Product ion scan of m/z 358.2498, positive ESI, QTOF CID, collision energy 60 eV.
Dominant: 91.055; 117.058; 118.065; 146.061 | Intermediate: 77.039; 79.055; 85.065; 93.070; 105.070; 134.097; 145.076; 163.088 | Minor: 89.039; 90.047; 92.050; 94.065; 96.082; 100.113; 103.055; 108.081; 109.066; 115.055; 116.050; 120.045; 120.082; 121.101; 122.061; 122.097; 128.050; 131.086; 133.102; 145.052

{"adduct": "[M+H]+", "formula": "C21H31N3O2", "smiles": "CCN1CC2(CC(O)C(NC(=O)c3cccnc3C3CC3)C2)C1C(C)C"}
